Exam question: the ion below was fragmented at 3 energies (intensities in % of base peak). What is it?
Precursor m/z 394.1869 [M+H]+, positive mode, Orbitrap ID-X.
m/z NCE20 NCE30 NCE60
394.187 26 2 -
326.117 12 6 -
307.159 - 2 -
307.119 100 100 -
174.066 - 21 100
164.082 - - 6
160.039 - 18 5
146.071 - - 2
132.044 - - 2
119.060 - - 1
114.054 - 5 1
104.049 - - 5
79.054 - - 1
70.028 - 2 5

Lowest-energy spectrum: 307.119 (C17H15N4O2+) on top. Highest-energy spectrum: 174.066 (C9H8N3O+) on top.
fragments	307.119 C17H15N4O2+; 174.066 C9H8N3O+; 160.039 C9H6NO2+
formula	C21H23N5O3
smiles	Cc1c(NC(=O)c2cnc3c(c2)c(C)nn3C)cccc1C(=O)N1CCOCC1
